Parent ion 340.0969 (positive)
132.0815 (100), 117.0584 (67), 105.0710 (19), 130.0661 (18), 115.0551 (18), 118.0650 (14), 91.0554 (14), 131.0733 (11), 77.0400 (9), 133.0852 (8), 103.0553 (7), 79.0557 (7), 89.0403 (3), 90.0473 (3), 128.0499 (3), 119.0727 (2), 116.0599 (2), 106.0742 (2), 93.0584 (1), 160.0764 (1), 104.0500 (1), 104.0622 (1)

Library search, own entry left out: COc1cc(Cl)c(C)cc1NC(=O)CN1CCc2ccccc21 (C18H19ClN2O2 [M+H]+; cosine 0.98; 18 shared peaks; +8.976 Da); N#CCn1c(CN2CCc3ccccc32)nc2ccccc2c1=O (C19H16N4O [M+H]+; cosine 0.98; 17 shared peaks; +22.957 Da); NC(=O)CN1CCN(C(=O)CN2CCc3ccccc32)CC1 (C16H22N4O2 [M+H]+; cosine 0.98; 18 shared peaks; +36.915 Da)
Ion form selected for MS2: [M+H]+
Neutral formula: C17H14ClN5O
Major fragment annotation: 132.0815 C9H10N+, 131.0733 C9H9N+, 130.0661 C9H8N+, 117.0584 C8H7N+, 105.0710 C8H9+, 103.0553 C8H7+, 91.0554 C7H7+, 77.0400 C6H5+
Assigned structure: O=C(Cn1nnc(-c2ccccc2Cl)n1)N1CCc2ccccc21
Which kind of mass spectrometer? Bruker timsTOF Pro 2
CE: 60 eV
CCS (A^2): 181.4
